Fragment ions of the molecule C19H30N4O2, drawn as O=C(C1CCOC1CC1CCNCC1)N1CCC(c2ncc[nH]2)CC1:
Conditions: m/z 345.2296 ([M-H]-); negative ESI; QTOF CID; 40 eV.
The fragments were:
msms = {
    150.1018: (100.0, "C8H12N3-"),
    121.0755: (15.2, "C7H9N2-"),
    233.1541: (7.1, "C15H21O2-")
}
CCS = 186.4
